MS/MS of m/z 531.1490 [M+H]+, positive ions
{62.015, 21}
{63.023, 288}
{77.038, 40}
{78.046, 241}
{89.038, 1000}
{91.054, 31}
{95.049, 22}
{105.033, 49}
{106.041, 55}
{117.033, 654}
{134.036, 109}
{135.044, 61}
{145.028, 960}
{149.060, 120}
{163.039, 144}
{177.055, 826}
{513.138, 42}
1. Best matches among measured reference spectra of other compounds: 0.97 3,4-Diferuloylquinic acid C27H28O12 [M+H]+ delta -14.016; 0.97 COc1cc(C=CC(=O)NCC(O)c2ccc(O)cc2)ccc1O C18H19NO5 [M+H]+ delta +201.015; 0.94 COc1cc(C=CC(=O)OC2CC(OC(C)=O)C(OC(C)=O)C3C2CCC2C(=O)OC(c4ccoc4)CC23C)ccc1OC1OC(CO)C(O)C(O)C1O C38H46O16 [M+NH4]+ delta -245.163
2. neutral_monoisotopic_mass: 530.1424
3. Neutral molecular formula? C26H26O12
4. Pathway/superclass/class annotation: Shikimates and Phenylpropanoids; Phenylpropanoids (C6-C3); Cinnamic acids and derivatives
5. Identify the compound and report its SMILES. COc1cc(C=CC(=O)OC2CC(O)(C(=O)O)CC(O)C2OC(=O)C=Cc2ccc(O)c(O)c2)ccc1O
6. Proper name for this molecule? 4-Caffeoyl-5-feruloylquinic acid
7. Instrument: Orbitrap ID-X, MSn scans merged into one pseudo-MS2
8. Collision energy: stepped or merged NCE 15/20/40/60
